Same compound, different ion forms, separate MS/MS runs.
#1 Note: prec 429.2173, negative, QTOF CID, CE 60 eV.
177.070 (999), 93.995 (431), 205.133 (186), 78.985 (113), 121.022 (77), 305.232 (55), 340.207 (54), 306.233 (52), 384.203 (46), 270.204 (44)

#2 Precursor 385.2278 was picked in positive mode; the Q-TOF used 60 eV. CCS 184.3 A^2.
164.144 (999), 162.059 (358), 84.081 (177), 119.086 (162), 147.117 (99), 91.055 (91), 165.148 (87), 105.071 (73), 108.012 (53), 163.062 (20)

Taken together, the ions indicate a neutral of 384.2191 from 429.2173 as [M+HCOO]-; 384.2205 from 385.2278 as [M+H]+.
Formula: C18H32N4O3S
Fragments: from the [M+H]+ precursor, 164.144 C11H18N+; 162.059 C6H12NO2S+; 147.117 C11H15+; 119.086 C9H11+; 84.081 C5H10N+
Smiles: CS(=O)(=O)N1CCCC(NC(=O)NCC2(N)C3CC4CC(C3)CC2C4)C1
